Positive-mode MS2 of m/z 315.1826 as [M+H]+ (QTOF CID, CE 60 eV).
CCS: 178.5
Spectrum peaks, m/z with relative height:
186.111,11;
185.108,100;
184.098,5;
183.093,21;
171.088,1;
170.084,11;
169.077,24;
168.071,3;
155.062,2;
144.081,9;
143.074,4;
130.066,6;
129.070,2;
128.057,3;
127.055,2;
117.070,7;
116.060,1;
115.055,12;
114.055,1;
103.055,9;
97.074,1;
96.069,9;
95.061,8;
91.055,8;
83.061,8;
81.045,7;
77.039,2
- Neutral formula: C17H22N4O2
- Substructure-indicative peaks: 91.055 = benzyl/tropylium
- Hydrogen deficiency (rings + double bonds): 9
- What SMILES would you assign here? Cn1ccnc1CC(NC(=O)N1CCOCC1)c1ccccc1
